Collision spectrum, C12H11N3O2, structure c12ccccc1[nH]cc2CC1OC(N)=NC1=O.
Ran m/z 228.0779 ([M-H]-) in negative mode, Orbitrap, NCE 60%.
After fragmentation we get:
41.0142,1.000 CHN2-|142.0660,0.371 C10H8N-|41.9982,0.345 CNO-|130.0659,0.139 C9H8N-|128.0503,0.103 C9H6N-|116.0503,0.073 C8H6N-|158.0608,0.046 C10H8NO-|99.0196,0.027 C3H3N2O2-
